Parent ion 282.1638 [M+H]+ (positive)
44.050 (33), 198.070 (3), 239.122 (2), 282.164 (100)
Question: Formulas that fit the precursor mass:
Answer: C14H23N3OS (+1.2 ppm), C13H25ClFNO2 (+2.6 ppm), C11H24FN3O2S (-2.9 ppm), C12H28NO2PS (-4.7 ppm); 6 CHNOPSFCl formulas within 5 ppm
Question: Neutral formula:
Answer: C14H23N3OS
Question: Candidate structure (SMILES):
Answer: CCCCCCOc1nsnc1C1=CCCN(C)C1
Question: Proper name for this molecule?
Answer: Xanomeline
Question: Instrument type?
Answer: Orbitrap ID-X
Question: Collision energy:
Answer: 20% (normalized)
